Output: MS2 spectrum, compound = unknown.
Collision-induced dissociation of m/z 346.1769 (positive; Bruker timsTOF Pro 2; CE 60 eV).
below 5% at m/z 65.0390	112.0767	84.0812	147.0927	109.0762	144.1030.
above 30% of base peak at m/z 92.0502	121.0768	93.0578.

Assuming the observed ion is [M+H]+, M is 346.1769 - 1.0073 = 345.1696 Da.
formula_candidates=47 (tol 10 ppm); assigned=C18H23N3O4; error=+2.2 ppm; rdbe=9
What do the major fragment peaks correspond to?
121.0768 C7H9N2+, loss of C11H15NO4
93.0578 C6H7N+, loss of C12H17N2O4
92.0502 C6H6N+, loss of C12H18N2O4
65.0390 C5H5+, loss of C13H19N3O4
Proposed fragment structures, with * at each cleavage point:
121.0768 *CN(*)Cc1ccccn1
93.0578 *Cc1ccccn1
92.0502 *Cc1ccccn1
Structure: C1C(C(=O)N2CCC(C(=O)OC)CC2)CC(=O)N1Cc1ccccn1 (C18H23N3O4).
